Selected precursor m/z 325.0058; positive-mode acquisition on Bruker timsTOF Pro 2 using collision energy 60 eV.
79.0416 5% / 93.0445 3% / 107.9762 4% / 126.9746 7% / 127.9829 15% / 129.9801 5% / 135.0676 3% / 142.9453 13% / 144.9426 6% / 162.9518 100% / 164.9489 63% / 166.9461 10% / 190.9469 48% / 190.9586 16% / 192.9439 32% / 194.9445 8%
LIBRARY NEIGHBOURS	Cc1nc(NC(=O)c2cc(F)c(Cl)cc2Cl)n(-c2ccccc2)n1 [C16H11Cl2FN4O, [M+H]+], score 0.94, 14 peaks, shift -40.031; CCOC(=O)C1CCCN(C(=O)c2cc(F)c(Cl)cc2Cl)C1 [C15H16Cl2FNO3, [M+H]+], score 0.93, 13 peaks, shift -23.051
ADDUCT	[M+H]+
FORMULA	C13H7Cl2FN4O
FRAGMENTS	190.9469 C7H2Cl2FO+; 162.9518 C6H2Cl2F+; 142.9453 C6HCl2+; 127.9829 C6H2ClF+; 126.9746 C6HClF+
SMILES	O=C(Nc1nnc2ccccn12)c1cc(F)c(Cl)cc1Cl
